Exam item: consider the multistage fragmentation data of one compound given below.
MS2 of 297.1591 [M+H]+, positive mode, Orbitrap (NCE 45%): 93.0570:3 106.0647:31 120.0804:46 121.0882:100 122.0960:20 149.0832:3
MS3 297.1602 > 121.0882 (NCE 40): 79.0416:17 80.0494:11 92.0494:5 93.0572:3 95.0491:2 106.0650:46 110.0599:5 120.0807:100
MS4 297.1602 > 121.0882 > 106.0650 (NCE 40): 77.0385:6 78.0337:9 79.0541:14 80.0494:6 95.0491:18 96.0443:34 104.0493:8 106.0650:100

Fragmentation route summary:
C18H21N2O2+ -(C10H10NO2)-> C8H11N+ -(CH3)-> C7H8N+
- Neutral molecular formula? C18H20N2O2
- Enter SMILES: c1ccncc1C(C)(C)C(=O)N1CCc2cc(OC)ccc21
